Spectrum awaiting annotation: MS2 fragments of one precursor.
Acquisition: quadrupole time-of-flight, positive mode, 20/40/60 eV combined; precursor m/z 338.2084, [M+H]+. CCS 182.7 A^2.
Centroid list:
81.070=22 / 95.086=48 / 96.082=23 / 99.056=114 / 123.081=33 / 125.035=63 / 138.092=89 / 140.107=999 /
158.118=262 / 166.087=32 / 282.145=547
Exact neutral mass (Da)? 337.2002. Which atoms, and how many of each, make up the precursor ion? C17H28N3O4+. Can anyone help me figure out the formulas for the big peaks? 282.145 C13H20N3O4+, 158.118 C8H16NO2+, 140.107 C8H14NO+. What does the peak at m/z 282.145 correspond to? C13H20N3O4+. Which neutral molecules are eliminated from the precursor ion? C4H8 (butene) to 282.145. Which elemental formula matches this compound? C17H27N3O4. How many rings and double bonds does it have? 6. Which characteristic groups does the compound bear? ester; urea; piperidine. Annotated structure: C1CCCC(CCC(=O)OC(C)(C)C)N1C(=O)Nc1cc(C)on1. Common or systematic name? tert-butyl 3-{1-[(5-methyl-1,2-oxazol-3-yl)carbamoyl]piperidin-2-yl}propanoate.
